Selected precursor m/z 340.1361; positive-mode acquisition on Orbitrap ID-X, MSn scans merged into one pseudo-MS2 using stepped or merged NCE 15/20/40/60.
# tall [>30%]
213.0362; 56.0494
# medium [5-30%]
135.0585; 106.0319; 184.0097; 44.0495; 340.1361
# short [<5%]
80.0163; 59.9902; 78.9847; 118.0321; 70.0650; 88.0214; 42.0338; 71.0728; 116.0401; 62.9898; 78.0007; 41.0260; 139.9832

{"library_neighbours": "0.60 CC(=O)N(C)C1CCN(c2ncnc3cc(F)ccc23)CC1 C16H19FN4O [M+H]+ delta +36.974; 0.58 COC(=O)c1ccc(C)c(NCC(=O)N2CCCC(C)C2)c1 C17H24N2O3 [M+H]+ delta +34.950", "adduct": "[M+H]+", "formula": "C12H25N3O4S2", "groups": "sulfonamide; urea", "smiles": "CCC(C)(C)CNC(=O)N1CCS(=O)(=NS(C)(=O)=O)CC1"}
